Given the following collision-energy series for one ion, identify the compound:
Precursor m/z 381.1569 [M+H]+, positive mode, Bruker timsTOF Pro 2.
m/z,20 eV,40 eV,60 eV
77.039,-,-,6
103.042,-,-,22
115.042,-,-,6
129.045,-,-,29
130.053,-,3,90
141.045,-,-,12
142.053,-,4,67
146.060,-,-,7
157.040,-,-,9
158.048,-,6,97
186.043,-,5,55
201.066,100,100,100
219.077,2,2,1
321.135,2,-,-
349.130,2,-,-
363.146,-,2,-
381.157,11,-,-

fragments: 201.066 C11H9N2O2+; 186.043 C10H6N2O2+; 158.048 C9H6N2O+; 142.053 C9H6N2+; 141.045 C9H5N2+; 130.053 C8H6N2+; 129.045 C8H5N2+; 103.042 C7H5N+
formula: C20H20N4O4
smiles: COC(=O)N(C)c1ccc(NC(=O)c2ccn(-c3cccc(OC)c3)n2)cc1
name: methyl N-{4-[1-(3-methoxyphenyl)-1H-pyrazole-3-amido]phenyl}-N-methylcarbamate
